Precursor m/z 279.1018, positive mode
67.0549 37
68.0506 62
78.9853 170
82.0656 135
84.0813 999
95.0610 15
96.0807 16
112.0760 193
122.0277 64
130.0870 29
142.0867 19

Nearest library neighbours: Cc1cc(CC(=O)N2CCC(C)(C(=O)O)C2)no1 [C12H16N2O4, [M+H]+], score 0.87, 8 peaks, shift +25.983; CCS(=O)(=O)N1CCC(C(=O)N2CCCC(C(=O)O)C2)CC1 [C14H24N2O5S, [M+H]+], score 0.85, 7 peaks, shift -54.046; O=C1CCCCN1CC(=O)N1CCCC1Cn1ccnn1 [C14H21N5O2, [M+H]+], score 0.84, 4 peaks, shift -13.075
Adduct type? [M+H]+
Molecular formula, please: C10H18N2O5S
Fragmentation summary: 122.0277 C3H8NO2S+, 112.0760 C6H10NO+, 84.0813 C5H10N+, 82.0656 C5H8N+, 78.9853 CH3O2S+
Assigned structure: C1N(C(=O)CN(C)S(C)(=O)=O)CCC1(C)C(=O)O
MS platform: Bruker timsTOF Pro 2
CE: 60 eV
Collision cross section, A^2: 158.9
